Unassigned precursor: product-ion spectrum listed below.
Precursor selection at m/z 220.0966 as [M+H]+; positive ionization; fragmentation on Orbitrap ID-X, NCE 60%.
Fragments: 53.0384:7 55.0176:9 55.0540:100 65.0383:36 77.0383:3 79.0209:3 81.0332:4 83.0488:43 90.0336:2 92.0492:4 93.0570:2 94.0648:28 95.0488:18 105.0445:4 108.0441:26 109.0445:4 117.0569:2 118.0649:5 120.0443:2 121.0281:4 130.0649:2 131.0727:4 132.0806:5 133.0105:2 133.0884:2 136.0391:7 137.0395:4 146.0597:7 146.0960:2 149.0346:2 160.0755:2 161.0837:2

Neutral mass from [M+H]+: 220.0966 - 1.0073 = 219.0893 Da.
Candidate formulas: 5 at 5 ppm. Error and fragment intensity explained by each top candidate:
C10H15F2NS 0.0 ppm, 54%
C12H13NO3 -1.0 ppm, 94%
C7H14ClN5O +2.9 ppm, 73%
C6H14N5O2P +3.7 ppm, 92%
C7H13F4NO2 +4.9 ppm, 0%
Fragment-based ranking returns C12H13NO3; error = -1.0 ppm, RDBE = 7.
Going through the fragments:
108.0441 C6H6NO+, loss of C6H8O2
94.0648 C6H8N+, loss of C6H6O3
83.0488 C5H7O+, loss of C7H7NO2
65.0383 C5H5+, loss of C7H9NO3
55.0540 C4H7+, loss of C8H7NO3
Candidate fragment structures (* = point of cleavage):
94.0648 *Nc1ccc(*)cc1
83.0488 *C(=O)C1CC1C
55.0540 *C1CC1C
Conclusion: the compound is CC1CC1C(=O)Nc1ccc(C(=O)O)cc1, formula C12H13NO3.
